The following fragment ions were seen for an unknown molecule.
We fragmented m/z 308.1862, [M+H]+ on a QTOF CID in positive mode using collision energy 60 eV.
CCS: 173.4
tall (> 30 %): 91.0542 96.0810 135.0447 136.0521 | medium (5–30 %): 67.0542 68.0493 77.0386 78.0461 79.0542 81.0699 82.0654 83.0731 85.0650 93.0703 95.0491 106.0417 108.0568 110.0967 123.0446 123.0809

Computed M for [M+H]+: 308.1862 - 1.0073 = 307.1789
How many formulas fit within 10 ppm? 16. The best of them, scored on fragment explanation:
C17H25NO4 +1.8 ppm, 100%
C11H26N5O3P +5.2 ppm, 68%
C15H22FN5O -6.2 ppm, 59%
C10H22FN7O3 +6.9 ppm, 70%
C12H23F2N5O2 -10.0 ppm, 70%
Formula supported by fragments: C17H25NO4, +1.8 ppm, RDBE 6.
Fragment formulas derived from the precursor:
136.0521 C8H8O2+, loss of C9H18NO2
135.0447 C8H7O2+, loss of C9H19NO2
123.0446 C7H7O2+, loss of C10H19NO2
110.0967 C7H12N+, loss of C10H14O4
96.0810 C6H10N+, loss of C11H16O4
91.0542 C7H7+, loss of C10H19NO4
79.0542 C6H7+, loss of C11H19NO4
78.0461 C6H6+, loss of C11H20NO4
77.0386 C6H5+, loss of C11H21NO4; phenyl
Matched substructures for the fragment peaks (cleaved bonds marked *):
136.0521 *Oc1ccc(C)cc1OC
135.0447 *Oc1ccc(C)cc1OC
110.0967 *N1CCCC(*)(C)CC1
91.0542 *c1ccc(C)cc1*
Output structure COc1cc(C)ccc1OCC(=O)N1CCCC(C)(O)CC1, formula C17H25NO4.
